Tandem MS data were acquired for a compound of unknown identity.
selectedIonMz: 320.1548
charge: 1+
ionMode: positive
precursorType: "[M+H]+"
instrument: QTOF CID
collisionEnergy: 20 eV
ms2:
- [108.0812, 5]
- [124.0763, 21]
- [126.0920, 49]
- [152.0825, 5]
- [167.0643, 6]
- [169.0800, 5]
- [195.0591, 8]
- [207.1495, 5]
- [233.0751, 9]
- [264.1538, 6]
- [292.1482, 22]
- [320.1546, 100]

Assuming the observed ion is [M+H]+, M is 320.1548 - 1.0073 = 319.1475 Da.
31 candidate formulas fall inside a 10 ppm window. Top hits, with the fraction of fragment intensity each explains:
C15H21N5OS +2.6 ppm, 100%
C14H23ClFN3O2 +3.9 ppm, 100%
C13H23FN3O3P +4.4 ppm, 97%
C12H19F2N5O3 +6.0 ppm, 76%
Equal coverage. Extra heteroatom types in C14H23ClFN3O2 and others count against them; C15H21N5OS stands (+2.6 ppm, RDBE 8).
Major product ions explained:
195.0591 C9H11N2OS+, loss of C6H11N3
169.0800 C8H13N2S+, loss of C7H9N3O
167.0643 C8H11N2S+, loss of C7H11N3O
152.0825 C7H10N3O+, loss of C8H12N2S
Cleaved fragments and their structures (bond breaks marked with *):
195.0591 *C(=O)N1CCC(c2nccs2)CC1
169.0800 *N1CCC(c2nccs2)CC1
167.0643 *N1CCC(c2nccs2)CC1
152.0825 *C(=O)c1nnn(C(C)C)c1C
The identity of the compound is N1(C(=O)c2nnn(C(C)C)c2C)CCC(c2nccs2)CC1, formula C15H21N5OS.
